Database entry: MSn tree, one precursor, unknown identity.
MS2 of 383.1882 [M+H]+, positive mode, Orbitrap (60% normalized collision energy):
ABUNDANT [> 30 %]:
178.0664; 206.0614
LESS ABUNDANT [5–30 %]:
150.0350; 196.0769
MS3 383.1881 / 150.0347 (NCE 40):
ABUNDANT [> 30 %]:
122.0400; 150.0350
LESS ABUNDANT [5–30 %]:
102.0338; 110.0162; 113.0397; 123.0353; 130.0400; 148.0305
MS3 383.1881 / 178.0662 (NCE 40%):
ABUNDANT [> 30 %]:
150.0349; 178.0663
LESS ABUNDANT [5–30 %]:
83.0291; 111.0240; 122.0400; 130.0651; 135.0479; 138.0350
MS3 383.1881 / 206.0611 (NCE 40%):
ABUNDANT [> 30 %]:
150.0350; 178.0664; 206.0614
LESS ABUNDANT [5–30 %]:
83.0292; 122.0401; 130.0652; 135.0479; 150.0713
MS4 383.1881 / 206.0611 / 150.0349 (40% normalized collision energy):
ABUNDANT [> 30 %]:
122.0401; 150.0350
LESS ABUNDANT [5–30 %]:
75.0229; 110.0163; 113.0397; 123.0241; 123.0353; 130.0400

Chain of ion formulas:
C21H24FN4O2+, minus C13H19N3O gives C8H5FNO+
C21H24FN4O2+, minus C11H15N3O gives C10H9FNO+
C21H24FN4O2+, minus C10H15N3 gives C11H9FNO2+, minus C3H4O gives C8H5FNO+
Formula	C21H23FN4O2
Smiles	Cc1ccncc1N1CCN(C(=O)c2cc(N3CCCC3=O)ccc2F)CC1
